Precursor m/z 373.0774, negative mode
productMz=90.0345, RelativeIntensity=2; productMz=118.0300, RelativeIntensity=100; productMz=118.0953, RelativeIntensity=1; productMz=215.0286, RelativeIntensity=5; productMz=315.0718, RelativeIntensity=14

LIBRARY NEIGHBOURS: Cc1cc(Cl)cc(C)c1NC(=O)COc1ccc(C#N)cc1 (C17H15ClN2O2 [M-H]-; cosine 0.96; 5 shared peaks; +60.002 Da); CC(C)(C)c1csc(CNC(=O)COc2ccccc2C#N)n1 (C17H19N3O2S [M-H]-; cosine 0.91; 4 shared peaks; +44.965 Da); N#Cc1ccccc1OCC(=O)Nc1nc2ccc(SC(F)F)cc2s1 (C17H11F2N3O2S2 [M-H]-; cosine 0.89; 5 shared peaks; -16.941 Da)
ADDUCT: [M-H]-
FORMULA: C20H14N4O2S
FRAGMENTS: 118.0300 C7H4NO-
GROUPS: amide; nitrile; benzene ring; imidazole; thiazole
SMILES: N#Cc1ccc(OCC(=O)Nc2ccc(-c3cn4ccsc4n3)cc2)cc1
NAME: 2-(4-cyanophenoxy)-N-(4-{imidazo[2,1-b][1,3]thiazol-6-yl}phenyl)acetamide
INSTRUMENT: Bruker timsTOF Pro 2
COLLISION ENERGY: 40 eV
CCS: 201.0
